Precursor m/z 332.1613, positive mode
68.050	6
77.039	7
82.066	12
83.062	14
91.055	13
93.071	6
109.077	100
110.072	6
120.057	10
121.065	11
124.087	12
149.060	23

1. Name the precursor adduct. [M+H]+
2. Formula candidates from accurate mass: C11H27Cl2N5O2 (-0.5 ppm), C17H21N3O4 (+2.5 ppm), C14H25N3O4S (-7.7 ppm), C17H24ClF2NO (+7.8 ppm), C12H19F2N7O2 (-8.5 ppm); 44 CHNOPSFCl formulas within 10 ppm
3. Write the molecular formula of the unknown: C17H21N3O4
4. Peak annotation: 149.060 C9H9O2+, 124.087 C6H10N3+, 109.077 C6H9N2+, 91.055 C7H7+, 83.062 C4H7N2+
5. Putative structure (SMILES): C(Oc1c(C)cc(C(=O)NC(C)c2cnn(C)c2)cc1C)C(=O)O
6. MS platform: Bruker timsTOF Pro 2
7. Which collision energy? 60 eV
8. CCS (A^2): 194.3
